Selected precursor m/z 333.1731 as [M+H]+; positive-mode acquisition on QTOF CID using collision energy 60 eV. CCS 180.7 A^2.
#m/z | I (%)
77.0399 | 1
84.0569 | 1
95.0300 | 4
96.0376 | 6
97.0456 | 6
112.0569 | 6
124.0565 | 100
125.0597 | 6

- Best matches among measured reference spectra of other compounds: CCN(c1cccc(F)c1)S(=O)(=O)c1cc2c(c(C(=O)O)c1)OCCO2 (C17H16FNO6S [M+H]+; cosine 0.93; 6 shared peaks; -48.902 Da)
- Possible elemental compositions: C17H21FN4O2 (+2.9 ppm), C13H27ClF2N2O3 (-6.0 ppm), C11H26ClFN4O4 (+9.5 ppm); 39 CHNOPSFCl formulas within 10 ppm
- Formula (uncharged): C17H21FN4O2
- Composition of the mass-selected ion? C17H22FN4O2+
- Equivalents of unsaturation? 9
- Any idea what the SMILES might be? CC(C)N(CC(=O)Nc1ccc(F)cc1)Cc1noc(C2CC2)n1
